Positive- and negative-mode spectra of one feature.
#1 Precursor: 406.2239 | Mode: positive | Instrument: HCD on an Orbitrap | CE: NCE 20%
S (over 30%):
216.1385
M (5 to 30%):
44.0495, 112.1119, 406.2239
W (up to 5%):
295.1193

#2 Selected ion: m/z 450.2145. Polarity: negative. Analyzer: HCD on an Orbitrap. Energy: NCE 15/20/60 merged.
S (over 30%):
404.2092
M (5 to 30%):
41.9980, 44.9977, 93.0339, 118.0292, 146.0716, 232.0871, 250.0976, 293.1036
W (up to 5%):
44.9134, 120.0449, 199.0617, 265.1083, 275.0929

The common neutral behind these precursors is 405.2166 from 406.2239 as [M+H]+; 405.2163 from 450.2145 as [M+HCOO]-.
Q: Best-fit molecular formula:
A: C23H27N5O2
Q: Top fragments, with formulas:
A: from the [M+HCOO]- precursor, 404.2092 C23H26N5O2-, 293.1036 C16H13N4O2-, 250.0976 C15H12N3O-, 118.0292 C7H4NO-, 41.9980 CNO-
Q: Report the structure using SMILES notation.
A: Cc1cc(C(=O)NC2CC3(CCN(C)CC3)Oc3ccccc32)c2c(C)[nH]nc2n1
